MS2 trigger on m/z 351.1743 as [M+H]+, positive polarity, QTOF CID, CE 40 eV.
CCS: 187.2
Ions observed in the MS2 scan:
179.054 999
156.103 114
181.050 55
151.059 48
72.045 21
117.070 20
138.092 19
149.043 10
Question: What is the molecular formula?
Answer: C18H26N2O3S
Question: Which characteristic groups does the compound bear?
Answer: amide; thiophene
Question: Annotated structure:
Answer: CC1CCc2c(C(=O)NCC3CCC(C(=O)N(C)C)O3)csc2C1
